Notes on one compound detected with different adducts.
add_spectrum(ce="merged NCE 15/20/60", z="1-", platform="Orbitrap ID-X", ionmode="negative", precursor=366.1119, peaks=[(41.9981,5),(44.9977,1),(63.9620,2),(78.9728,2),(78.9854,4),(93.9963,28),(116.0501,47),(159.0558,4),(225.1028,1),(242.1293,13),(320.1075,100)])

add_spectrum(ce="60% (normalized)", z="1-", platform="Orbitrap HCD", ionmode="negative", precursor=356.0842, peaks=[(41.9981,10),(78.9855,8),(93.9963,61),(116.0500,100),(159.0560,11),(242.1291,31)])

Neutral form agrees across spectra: 321.1137 from 366.1119 as [M+HCOO]-; 321.1148 from 356.0842 as [M+Cl]-.
formula: C15H19N3O3S
fragments: from the [M+HCOO]- precursor, 320.1075 C15H18N3O3S-; 242.1293 C14H16N3O-; 116.0501 C8H6N-; 93.9963 CH4NO2S-; 41.9981 CNO-
smiles: CS(=O)(=O)N1CCCC(NC(=O)c2cc3ccccc3[nH]2)C1
